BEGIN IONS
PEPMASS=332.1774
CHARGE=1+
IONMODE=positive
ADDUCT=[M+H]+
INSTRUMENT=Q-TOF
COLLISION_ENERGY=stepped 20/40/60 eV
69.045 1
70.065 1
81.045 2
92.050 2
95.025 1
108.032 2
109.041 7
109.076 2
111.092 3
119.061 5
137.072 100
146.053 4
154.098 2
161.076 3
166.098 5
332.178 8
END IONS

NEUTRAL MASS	331.1696
FORMULA	C18H22FN3O2
GROUPS	amide, benzene ring, pyrazole, aryl fluoride
SMILES	CCCc1[nH]ncc1C(=O)NCC1CCOC1c1ccc(F)cc1
